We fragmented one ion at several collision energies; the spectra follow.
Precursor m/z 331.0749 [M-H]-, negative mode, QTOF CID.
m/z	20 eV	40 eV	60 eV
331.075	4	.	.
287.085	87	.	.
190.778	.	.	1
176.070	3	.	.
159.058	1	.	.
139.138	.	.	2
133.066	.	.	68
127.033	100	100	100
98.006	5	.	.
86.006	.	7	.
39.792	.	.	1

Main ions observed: 287.085 C15H15N2O2S-, 133.066 C9H9O-, 127.033 C5H7N2S-. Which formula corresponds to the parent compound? C16H16N2O4S. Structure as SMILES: O=C(O)c1csc(CCNC(=O)C2CCOc3ccccc32)n1.
